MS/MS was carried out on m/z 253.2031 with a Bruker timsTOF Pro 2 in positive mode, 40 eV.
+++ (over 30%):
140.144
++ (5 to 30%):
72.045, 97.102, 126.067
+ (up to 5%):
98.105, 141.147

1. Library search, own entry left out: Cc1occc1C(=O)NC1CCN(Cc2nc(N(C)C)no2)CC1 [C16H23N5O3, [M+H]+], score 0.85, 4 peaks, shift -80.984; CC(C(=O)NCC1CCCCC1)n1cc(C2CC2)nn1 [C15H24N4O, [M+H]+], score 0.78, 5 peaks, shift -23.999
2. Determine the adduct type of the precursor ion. [M+H]+
3. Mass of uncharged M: 252.1950
4. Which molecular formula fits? C13H24N4O
5. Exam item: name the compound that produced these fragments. 5-{[(cyclohexylmethyl)(methyl)amino]methyl}-N,N-dimethyl-1,3,4-oxadiazol-2-amine
6. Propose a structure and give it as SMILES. CN(Cc1nnc(N(C)C)o1)CC1CCCCC1
